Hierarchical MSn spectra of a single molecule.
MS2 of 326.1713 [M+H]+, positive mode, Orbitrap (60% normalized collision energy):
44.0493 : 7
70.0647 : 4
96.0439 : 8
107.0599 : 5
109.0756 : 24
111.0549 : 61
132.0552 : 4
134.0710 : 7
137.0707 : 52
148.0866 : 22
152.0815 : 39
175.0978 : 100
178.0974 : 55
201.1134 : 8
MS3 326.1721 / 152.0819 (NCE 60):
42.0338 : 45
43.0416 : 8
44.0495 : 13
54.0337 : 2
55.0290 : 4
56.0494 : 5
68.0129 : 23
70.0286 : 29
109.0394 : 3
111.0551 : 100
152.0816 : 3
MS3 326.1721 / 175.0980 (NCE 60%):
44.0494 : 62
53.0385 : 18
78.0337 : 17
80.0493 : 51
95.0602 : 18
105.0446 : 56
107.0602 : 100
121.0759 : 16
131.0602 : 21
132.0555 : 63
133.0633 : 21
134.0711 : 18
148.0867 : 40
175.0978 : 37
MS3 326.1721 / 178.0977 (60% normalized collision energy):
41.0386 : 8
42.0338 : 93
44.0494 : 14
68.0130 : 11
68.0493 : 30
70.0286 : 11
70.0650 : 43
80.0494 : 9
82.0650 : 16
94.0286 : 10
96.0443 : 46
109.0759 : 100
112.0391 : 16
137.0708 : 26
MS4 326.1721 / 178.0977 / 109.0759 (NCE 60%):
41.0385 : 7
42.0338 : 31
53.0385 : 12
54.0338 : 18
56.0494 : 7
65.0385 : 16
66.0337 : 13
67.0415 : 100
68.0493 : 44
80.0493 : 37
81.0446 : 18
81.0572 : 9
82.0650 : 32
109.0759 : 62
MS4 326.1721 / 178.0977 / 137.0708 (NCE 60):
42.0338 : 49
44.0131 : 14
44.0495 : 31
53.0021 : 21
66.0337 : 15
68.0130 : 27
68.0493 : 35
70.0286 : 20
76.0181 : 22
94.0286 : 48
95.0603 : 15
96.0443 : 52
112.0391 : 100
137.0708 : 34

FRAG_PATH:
C16H20N7O+, minus C9H10N4 gives C7H10N3O+
C16H20N7O+, minus C7H9N3O gives C9H11N4+
C16H20N7O+, minus C7H8N4 gives C9H12N3O+, minus C2H3N gives C7H9N2O+
FORMULA: C16H19N7O
SMILES: COc1cc(N2CCN(c3ncnc4cc(C)[nH]c34)CC2)ncn1
